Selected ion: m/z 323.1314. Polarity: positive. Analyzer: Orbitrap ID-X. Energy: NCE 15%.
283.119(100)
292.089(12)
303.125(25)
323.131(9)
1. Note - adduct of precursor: [M+H]+
2. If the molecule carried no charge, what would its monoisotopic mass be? 322.1241
3. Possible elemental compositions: C15H16F2N4O2 (0.0 ppm), C16H20FN2O2P (-1.6 ppm), C12H17F3N4O3 (-3.6 ppm); 27 CHNOPSFCl formulas within 5 ppm
4. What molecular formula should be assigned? C15H16F2N4O2
5. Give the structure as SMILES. Cc1ccc(C(=O)NC)cc1NC(=O)c1cn(C)nc1C(F)F
